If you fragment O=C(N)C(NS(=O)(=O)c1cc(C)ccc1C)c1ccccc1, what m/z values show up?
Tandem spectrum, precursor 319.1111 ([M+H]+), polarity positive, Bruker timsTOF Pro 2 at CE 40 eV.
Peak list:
77.039,115;
79.054,238;
103.055,69;
105.070,931;
106.066,999;
134.060,164
CCS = 170.8
